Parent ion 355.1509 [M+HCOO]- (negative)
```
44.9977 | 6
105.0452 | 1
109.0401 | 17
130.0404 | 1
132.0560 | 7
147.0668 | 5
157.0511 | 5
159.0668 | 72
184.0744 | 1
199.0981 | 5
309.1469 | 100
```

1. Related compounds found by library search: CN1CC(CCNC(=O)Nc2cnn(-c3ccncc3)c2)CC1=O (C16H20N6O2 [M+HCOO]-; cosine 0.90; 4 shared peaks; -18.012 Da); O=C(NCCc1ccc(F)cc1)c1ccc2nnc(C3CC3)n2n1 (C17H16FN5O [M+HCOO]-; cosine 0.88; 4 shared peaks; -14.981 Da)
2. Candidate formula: C16H18N6O
3. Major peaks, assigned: 199.0981 C11H11N4-; 159.0668 C8H7N4-; 157.0511 C8H5N4-; 132.0560 C7H6N3-; 109.0401 C5H5N2O-
4. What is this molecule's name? 6-methyl-2-[(1-{6-methyl-5H-pyrrolo[3,2-d]pyrimidin-4-yl}azetidin-3-yl)methyl]-2,3-dihydropyridazin-3-one
5. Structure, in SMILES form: Cc1ccc(=O)n(CC2CN(c3ncnc4cc(C)[nH]c34)C2)n1
6. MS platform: Orbitrap ID-X
7. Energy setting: merged NCE 15/20/60
